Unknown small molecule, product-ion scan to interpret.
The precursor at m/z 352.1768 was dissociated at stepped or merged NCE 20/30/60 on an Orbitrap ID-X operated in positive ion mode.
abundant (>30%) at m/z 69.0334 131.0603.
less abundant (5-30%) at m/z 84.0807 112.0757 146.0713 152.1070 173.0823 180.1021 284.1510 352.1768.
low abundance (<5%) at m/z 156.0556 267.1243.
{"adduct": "[M+H]+", "neutral_mass": "351.1695", "fragments": "284.1510 C15H18N5O+, 173.0823 C9H9N4+, 131.0603 C8H7N2+, 84.0807 C5H10N+, 69.0334 C4H5O+", "diagnostic_ions": "84.0807 = tetrahydropyridinium (piperidine type)", "formula": "C19H21N5O2", "rdbe": "12", "groups": "amide; benzene ring; piperidine; pyrazole", "smiles": "O=C(C1CC1)N1CCCC(c2nc(Cc3ccc4[nH]ncc4c3)no2)C1"}
